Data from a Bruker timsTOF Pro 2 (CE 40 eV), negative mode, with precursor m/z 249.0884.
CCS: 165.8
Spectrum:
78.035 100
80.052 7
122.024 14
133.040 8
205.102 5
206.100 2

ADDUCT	[M-H]-
FORMULA	C12H14N2O4
SMILES	C1CCOC1CNC(=O)c1ccnc(C(=O)O)c1
